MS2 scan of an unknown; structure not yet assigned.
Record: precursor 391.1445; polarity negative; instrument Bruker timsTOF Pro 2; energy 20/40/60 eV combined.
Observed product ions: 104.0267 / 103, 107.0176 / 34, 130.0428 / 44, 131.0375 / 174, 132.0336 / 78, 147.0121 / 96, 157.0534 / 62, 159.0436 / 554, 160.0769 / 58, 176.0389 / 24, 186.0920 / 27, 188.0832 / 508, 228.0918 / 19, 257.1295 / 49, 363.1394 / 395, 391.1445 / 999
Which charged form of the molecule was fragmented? [M-H]-
Predicted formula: C18H24N4O4S
Proposed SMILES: CCOc1ccc(-c2cn(C3CN(C(=O)CS(=O)(=O)C(C)C)C3)nn2)cc1
